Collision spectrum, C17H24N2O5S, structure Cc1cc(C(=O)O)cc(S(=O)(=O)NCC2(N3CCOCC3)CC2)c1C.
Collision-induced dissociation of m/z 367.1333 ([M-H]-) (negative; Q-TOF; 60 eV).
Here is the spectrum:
**tall** 63.9632 [O2S-]; 64.9708 [HO2S-]
**medium** 115.0088; 219.0815
**short** 118.0371; 219.0888; 107.0600 [C6H7N2-]; 201.0707
